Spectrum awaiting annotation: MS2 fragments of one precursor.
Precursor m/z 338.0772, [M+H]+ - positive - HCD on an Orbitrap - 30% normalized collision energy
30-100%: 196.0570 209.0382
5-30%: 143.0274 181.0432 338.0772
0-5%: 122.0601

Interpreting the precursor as [M+H]+ gives M = 338.0772 - 1.0073, i.e. 337.0699 Da.
Of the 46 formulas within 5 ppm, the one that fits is C15H13F2N3O2S (+0.8 ppm, RDBE 10).
Breaking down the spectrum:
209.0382 C9H9N2O2S+, loss of C6H5F2N
196.0570 C10H8F2NO+, loss of C5H6N2OS
181.0432 C8H9N2OS+, loss of C7H5F2NO
143.0274 C5H7N2OS+, loss of C10H7F2NO
Rough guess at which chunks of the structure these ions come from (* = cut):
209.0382 *C(=O)CC1CSc2nc(C)cc(=O)n21
196.0570 *CC(*)CC(=O)Nc1ccc(F)c(F)c1
181.0432 *CC1CSc2nc(C)cc(=O)n21
143.0274 *Sc1nc(C)cc(=O)n1*
All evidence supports C15H13F2N3O2S with the connectivity Cc1cc(=O)n2c(n1)SCC2CC(=O)Nc1ccc(F)c(F)c1.
A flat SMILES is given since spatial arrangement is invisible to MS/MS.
